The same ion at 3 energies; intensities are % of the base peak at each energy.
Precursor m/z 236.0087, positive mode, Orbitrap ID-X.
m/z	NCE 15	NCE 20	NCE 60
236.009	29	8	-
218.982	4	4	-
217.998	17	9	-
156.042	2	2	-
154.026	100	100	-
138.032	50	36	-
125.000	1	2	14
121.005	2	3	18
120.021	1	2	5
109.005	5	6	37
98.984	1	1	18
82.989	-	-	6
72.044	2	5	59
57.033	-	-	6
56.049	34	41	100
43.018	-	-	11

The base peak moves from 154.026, C3H9NO4P+, at the lowest energy to 56.049, C3H6N+, at the highest.
ADDUCT: [M+H]+
FORMULA: C3H11NO7P2
CLASS: Bisphosphonates
NAME: Pamidronic acid
SMILES: NCCC(O)(P(=O)(O)O)P(=O)(O)O
